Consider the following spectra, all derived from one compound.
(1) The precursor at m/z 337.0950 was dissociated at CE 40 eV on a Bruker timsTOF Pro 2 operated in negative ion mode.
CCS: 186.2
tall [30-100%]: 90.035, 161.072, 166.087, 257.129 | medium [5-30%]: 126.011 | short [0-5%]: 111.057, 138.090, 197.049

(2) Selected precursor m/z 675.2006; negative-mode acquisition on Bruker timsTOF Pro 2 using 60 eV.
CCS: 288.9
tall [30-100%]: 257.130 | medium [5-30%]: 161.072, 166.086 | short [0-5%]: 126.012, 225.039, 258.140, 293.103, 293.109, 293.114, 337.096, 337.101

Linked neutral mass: 338.1023 from 337.0950 as [M-H]-, 338.1039 from 675.2006 as [2M-H]-
- What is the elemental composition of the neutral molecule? C16H19ClN2O4
- Formula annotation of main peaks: from the [M-H]- precursor, 257.129 C15H17N2O2-; 166.087 C9H12NO2-; 161.072 C9H9N2O-; 126.011 C6H5ClN-; 90.035 C6H4N-
- Tentative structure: CC(NC(=O)C1CCCC1)C(=O)Nc1ccc(Cl)c(C(=O)O)c1
